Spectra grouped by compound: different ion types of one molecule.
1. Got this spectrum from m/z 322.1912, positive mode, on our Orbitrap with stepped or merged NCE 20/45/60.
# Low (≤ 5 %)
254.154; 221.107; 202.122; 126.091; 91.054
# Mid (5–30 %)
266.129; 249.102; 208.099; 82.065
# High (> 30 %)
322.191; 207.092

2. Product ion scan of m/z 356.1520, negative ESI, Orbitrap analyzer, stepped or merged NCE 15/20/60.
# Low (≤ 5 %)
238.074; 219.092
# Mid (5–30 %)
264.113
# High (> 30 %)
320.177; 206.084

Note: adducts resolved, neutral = 321.1839 from 322.1912 as [M+H]+, 321.1826 from 356.1520 as [M+Cl]-.
{"formula": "C20H23N3O", "fragments": "from the [M+Cl]- precursor, 320.177 C20H22N3O-, 264.113 C16H14N3O-, 206.084 C14H10N2-", "smiles": "CC(C)(C)NC(=O)CCc1ccc2nc(-c3ccccc3)[nH]c2c1"}
